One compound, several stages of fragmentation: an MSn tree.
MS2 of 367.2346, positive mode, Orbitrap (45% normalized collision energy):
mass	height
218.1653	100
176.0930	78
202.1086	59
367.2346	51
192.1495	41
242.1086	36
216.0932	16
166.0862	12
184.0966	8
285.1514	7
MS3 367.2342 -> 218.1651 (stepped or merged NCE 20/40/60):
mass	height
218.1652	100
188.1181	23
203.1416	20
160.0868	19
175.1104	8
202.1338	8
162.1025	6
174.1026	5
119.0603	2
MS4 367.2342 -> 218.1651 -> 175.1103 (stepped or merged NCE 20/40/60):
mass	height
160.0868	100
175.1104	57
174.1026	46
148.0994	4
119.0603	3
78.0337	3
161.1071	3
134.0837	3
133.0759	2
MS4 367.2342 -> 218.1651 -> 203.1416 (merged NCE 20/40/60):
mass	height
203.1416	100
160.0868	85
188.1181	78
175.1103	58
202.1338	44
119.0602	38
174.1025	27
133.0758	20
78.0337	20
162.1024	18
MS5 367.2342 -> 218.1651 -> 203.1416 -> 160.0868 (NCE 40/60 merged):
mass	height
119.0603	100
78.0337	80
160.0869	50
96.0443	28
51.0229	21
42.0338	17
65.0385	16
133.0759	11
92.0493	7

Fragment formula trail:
C19H27N8+ -(C6H7N5)-> C13H20N3+ -(C3H7)-> C10H13N3+
C19H27N8+ -(C6H7N5)-> C13H20N3+ -(CH3)-> C12H17N3+ -(C3H7)-> C9H10N3+
Which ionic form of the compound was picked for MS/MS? [M+H]+
Empirical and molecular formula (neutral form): C19H26N8
Molecular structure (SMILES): c1(N2CCN(c3ncnc4ncn(C)c34)CC2)cc(C(C)(C)C)nc(C)n1
